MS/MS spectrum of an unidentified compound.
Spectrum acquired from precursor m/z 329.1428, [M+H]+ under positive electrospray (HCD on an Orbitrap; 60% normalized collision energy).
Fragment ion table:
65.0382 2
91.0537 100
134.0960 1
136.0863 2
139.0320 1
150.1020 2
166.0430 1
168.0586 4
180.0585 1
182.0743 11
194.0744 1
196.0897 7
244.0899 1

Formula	C17H20N4OS
Smiles	CSc1nc(C)cc(N2CCN(Cc3ccccc3)C(=O)C2)n1
Name	1-benzyl-4-[6-methyl-2-(methylsulfanyl)pyrimidin-4-yl]piperazin-2-one
